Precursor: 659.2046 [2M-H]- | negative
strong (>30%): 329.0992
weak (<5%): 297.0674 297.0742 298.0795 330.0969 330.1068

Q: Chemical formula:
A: C12H13F3N6O2
Q: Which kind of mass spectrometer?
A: Bruker timsTOF Pro 2
Q: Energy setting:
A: 40 eV
Q: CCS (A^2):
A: 237.5
